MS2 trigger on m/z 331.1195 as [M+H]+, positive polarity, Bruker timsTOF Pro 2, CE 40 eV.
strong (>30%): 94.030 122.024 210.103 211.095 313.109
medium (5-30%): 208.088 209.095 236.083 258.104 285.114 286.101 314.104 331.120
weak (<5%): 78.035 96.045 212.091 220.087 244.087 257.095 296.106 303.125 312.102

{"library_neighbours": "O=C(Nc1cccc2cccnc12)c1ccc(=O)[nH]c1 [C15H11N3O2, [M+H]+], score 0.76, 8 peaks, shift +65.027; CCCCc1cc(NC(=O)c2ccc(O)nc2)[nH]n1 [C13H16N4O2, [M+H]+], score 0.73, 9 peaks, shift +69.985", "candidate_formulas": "C10H16FN8O2P (+1.3 ppm), C19H14N4O2 (+1.7 ppm), C11H19ClN8S (-6.0 ppm); 66 CHNOPSFCl formulas within 10 ppm", "formula": "C19H14N4O2", "smiles": "O=C(Nc1nc2ccccc2n1-c1ccccc1)c1cc[nH]c(=O)c1"}
